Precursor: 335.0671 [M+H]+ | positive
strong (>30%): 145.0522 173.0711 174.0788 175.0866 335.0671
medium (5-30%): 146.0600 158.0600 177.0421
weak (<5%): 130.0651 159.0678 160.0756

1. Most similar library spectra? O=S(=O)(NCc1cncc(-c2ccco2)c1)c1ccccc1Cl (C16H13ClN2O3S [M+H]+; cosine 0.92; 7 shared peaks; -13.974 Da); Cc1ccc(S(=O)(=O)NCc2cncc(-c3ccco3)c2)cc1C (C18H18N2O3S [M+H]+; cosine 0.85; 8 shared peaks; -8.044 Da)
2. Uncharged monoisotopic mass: 334.0599
3. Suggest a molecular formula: C13H13F3N2O3S
4. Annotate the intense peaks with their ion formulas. 174.0788 C10H10N2O+; 173.0711 C10H9N2O+; 145.0522 C9H7NO+
5. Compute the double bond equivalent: 7
6. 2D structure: O=S(=O)(CCC(F)(F)F)NCc1cncc(-c2ccco2)c1
7. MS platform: Orbitrap ID-X
8. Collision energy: 45% (normalized)
